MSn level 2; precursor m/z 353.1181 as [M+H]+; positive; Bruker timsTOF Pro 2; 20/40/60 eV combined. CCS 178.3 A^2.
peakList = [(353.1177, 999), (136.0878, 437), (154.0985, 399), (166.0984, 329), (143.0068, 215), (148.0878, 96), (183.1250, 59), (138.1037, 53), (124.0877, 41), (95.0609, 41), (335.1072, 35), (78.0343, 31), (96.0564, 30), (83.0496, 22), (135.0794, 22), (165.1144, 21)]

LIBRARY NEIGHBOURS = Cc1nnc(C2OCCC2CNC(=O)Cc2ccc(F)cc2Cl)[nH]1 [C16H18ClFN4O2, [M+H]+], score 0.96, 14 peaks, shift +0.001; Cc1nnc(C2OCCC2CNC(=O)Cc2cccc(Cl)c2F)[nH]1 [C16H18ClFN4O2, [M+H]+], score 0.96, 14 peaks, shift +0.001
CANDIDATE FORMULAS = C16H18ClFN4O2 (+1.7 ppm), C10H22F2N2O7S (-2.1 ppm), C10H19F3N2O8 (+4.2 ppm), C11H24ClF2N2O4P (-6.3 ppm); 103 CHNOPSFCl formulas within 10 ppm
FORMULA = C16H18ClFN4O2
GROUPS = amide; benzene ring; aryl fluoride; aryl chloride
SMILES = Cc1nnc(C2OCCC2CNC(=O)Cc2c(F)cccc2Cl)[nH]1
